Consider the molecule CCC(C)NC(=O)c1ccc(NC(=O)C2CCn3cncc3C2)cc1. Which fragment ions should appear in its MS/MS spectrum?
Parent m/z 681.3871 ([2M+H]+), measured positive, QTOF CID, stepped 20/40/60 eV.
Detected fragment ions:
No.	M/Z	I	label
1	341.197	100	C19H25N4O2+
2	268.110	19	C15H14N3O2+
